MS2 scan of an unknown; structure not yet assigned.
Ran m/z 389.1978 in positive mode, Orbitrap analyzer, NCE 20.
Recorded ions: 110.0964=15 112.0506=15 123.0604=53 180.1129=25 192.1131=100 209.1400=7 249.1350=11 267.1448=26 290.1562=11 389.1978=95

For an [M+H]+ ion, the uncharged species has mass 389.1978 - 1.0073 = 388.1905 Da.
There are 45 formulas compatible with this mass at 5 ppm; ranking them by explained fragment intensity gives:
C15H26ClFN8O +0.8 ppm, 100%
C14H26FN8O2P +1.3 ppm, 100%
C20H25FN4O3 -1.4 ppm, 100%
C13H25FN10OS -3.2 ppm, 100%
C13H22F2N10O2 +2.6 ppm, 86%
Tie-break: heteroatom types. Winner C20H25FN4O3 (-1.4 ppm, RDBE 10); runner-up C15H26ClFN8O needs more element kinds.
So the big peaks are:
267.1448 C12H19N4O3+, loss of C8H7F
192.1131 C10H14N3O+, loss of C10H12FNO2
180.1129 C9H14N3O+, loss of C11H12FNO2
123.0604 C8H8F+, loss of C12H18N4O3
112.0506 C4H6N3O+, loss of C16H20FNO2
Fragment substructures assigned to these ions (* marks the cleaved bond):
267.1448 *OCC(=O)N1CCC(C2CC2)C1c1n[nH]c(=O)n1C
192.1131 *CCC(C1CC1)C(*)c1n[nH]c(=O)n1C
180.1129 *CC(C1CC1)C(*)c1n[nH]c(=O)n1C
123.0604 *CCc1cccc(F)c1
Note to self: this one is Cn1c(C2C(C3CC3)CCN2C(=O)COCCc2cccc(F)c2)n[nH]c1=O, C20H25FN4O3.
